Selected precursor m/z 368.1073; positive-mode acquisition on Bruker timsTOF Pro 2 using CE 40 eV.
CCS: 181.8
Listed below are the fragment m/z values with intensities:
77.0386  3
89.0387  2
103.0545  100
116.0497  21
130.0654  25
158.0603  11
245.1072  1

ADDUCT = [M+H]+
FORMULA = C19H17N3O3S
NAME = 1-(2-cyanophenyl)-N-methyl-N-[(2-phenyl-1,3-oxazol-4-yl)methyl]methanesulfonamide
SMILES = CN(Cc1coc(-c2ccccc2)n1)S(=O)(=O)Cc1ccccc1C#N
